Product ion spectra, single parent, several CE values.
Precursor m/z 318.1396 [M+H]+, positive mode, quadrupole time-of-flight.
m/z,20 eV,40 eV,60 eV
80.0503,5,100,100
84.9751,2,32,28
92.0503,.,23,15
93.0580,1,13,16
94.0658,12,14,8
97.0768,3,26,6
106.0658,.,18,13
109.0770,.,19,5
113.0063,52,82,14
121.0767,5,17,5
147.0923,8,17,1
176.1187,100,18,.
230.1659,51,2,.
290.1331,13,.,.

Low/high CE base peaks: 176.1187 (C10H14N3+) / 80.0503 (C5H6N+).
{"fragments": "176.1187 C10H14N3+; 147.0923 C9H11N2+; 121.0767 C7H9N2+; 109.0770 C6H9N2+; 106.0658 C7H8N+; 97.0768 C5H9N2+; 94.0658 C6H8N+; 93.0580 C6H7N+", "formula": "C15H19N5OS", "name": "1-(4-ethyl-1,2,3-thiadiazole-5-carbonyl)-4-[(pyridin-4-yl)methyl]piperazine", "smiles": "CCc1nnsc1C(=O)N1CCN(Cc2ccncc2)CC1"}
